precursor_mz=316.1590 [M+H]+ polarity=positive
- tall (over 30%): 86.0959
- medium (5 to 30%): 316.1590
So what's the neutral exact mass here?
315.1518
Possible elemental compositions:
C16H21N5S (-0.1 ppm), C10H20F3N5O3 (-0.3 ppm), C14H28Cl2FNO (-4.7 ppm); 17 CHNOPSFCl formulas within 5 ppm
What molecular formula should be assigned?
C16H21N5S
Give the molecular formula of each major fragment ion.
86.0959 C5H12N+
Assigned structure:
CCN(CC)Cc1nnc2sc(CCc3ccccc3)nn12
Compound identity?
N-ethyl-N-{[6-(2-phenylethyl)[1,2,4]triazolo[3,4-b][1,3,4]thiadiazol-3-yl]methyl}ethanamine
Instrument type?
Orbitrap ID-X
Energy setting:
15% (normalized)
